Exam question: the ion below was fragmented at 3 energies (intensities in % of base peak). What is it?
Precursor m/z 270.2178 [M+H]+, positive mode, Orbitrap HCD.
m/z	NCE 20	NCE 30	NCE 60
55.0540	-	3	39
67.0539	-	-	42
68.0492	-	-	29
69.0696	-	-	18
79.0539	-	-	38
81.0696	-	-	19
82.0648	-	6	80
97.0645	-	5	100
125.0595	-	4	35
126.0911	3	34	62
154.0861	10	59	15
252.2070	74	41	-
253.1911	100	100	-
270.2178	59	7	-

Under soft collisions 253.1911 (C14H25N2O2+) leads; under hard collisions 97.0645 (C6H9O+) leads.
Q: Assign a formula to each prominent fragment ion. 253.1911 C14H25N2O2+, 252.2070 C14H26N3O+, 154.0861 C8H12NO2+, 126.0911 C7H12NO+, 125.0595 C7H9O2+, 97.0645 C6H9O+, 82.0648 C5H8N+, 81.0696 C6H9+
Which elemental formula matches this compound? C14H27N3O2
What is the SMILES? CCC(N)(CC)CNC(=O)C12CNCC1CCOC2
